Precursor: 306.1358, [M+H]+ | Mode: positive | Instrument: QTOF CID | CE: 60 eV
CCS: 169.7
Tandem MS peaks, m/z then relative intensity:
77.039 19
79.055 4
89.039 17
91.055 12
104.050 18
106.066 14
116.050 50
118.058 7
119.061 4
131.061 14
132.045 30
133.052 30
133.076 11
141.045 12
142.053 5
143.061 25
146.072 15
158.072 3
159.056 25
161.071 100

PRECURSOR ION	C17H16N5O+
DIAGNOSTIC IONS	77.039 = phenyl
FORMULA	C17H15N5O
SMILES	c1(CNc2cccc3c2C(=O)NC3)ncnn1-c1ccccc1
